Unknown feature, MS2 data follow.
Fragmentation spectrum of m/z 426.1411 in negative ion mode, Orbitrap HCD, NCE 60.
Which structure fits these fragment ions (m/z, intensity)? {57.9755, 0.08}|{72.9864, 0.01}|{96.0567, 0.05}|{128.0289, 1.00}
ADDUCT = [M-H]-
NEUTRAL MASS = 427.1478
PRECURSOR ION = C21H21FN5O2S-
FRAGMENTS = 128.0289 C4H6N3S-
FORMULA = C21H22FN5O2S
RDBE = 13
GROUPS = tertiary amine; aniline nitrogen; benzene ring; piperazine; furan; thiazole; aryl fluoride
SMILES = CCc1nc2sc(C(c3ccco3)N3CCN(c4ccccc4F)CC3)c(O)n2n1
